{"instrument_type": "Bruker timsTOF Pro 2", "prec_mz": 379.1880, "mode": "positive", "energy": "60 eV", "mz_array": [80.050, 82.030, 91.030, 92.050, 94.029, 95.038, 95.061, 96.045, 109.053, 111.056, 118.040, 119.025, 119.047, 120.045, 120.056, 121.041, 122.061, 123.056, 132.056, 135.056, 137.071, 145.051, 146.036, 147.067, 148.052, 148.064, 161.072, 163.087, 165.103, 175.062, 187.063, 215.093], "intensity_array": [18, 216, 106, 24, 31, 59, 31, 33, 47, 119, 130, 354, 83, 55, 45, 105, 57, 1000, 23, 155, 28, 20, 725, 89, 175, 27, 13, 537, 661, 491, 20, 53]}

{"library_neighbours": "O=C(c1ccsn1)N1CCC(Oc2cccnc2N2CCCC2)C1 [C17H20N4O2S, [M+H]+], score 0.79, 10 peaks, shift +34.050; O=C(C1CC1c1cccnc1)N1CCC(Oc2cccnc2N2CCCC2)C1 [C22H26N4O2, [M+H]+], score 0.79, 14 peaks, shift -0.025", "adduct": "[M+H]+", "formula": "C20H22N6O2", "fragments": "175.062 C8H7N4O+; 165.103 C9H13N2O+; 163.087 C9H11N2O+; 148.052 C7H6N3O+; 146.036 C7H4N3O+; 123.056 C6H7N2O+; 119.025 C6H3N2O+; 82.030 C4H4NO+", "smiles": "O=C(c1ccc2nncn2c1)N1CCC(Oc2cccnc2N2CCCC2)C1", "name": "2-(pyrrolidin-1-yl)-3-[(1-{[1,2,4]triazolo[4,3-a]pyridine-6-carbonyl}pyrrolidin-3-yl)oxy]pyridine"}
